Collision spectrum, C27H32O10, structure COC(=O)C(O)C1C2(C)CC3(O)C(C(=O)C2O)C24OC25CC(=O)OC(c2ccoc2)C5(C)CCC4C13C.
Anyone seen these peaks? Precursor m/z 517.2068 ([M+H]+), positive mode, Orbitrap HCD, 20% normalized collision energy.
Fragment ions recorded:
[95.0489,30] = C6H7O+
[403.1546,57] = C25H23O5+
[435.1802,40] = C26H27O6+
[439.1759,88] = C25H27O7+
[453.1914,41] = C26H29O7+
[481.1863,82] = C27H29O8+
[499.1968,100] = C27H31O9+
[517.2072,64] = C27H33O10+
